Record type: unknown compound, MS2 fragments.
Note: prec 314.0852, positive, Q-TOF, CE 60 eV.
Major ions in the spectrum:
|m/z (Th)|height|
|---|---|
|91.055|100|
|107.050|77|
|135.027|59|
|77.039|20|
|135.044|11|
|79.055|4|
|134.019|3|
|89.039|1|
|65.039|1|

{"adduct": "[M+H]+", "precursor_ion": "C17H16NO3S+", "fragments": "135.027 C8H7S+; 107.050 C7H7O+; 91.055 C7H7+", "formula": "C17H15NO3S", "rdbe": "11", "groups": "carboxylic acid; amide; thioether; benzene ring", "name": "4-{[(2,3-dihydro-1-benzothiophen-3-yl)formamido]methyl}benzoic acid", "smiles": "c1ccc2c(c1)SCC2C(=O)NCc1ccc(C(=O)O)cc1"}
